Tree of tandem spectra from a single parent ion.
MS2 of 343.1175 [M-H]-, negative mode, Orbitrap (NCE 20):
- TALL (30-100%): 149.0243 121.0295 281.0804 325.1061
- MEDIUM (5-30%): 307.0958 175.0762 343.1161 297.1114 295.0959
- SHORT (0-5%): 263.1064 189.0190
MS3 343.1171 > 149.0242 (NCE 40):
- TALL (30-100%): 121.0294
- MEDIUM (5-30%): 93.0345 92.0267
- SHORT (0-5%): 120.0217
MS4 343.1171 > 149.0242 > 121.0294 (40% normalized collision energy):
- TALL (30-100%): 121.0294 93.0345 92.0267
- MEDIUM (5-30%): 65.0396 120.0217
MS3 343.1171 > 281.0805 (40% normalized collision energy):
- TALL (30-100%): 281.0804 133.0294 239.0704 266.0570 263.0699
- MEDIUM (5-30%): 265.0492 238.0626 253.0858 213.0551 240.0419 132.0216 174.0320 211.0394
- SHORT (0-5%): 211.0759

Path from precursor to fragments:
C19H19O6- -(C11H14O3)-> C8H5O3- -(CO)-> C7H5O2-
C19H19O6- -(C2H6O2)-> C17H13O4-
formula: C19H20O6
class: Benzenoids > Tetralins
name: Elmycin A
smiles: CC1CC(=O)C2=C(C1)CC(O)C1(O)C2C(=O)c2cccc(O)c2C1O
main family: Streptomycetaceae
